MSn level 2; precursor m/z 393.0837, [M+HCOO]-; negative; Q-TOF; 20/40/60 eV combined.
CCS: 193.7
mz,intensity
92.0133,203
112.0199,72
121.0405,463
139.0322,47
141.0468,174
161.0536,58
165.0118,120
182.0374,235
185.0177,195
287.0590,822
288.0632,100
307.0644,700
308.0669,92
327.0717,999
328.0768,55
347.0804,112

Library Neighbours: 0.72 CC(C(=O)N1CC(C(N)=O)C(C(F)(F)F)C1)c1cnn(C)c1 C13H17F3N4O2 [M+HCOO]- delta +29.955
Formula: C15H16ClF3N2O2
Precursor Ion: C16H17ClF3N2O4-
Fragments: 327.0717 C15H14ClF2N2O2-, 307.0644 C15H13ClFN2O2-, 287.0590 C15H12ClN2O2-, 182.0374 C9H9ClNO-, 121.0405 C6H5N2O-
Smiles: Cc1cccc(CC(=O)N2CC(C(N)=O)C(C(F)(F)F)C2)c1Cl
